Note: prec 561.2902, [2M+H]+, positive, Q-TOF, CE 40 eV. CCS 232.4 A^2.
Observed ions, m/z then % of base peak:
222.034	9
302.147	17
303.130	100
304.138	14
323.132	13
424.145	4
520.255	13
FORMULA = C14H20N2O4
NAME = methyl 5-{[2-(1-methylcyclopentyl)acetamido]methyl}-1,3-oxazole-4-carboxylate
SMILES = C1CCCC1(C)CC(=O)NCc1ocnc1C(=O)OC
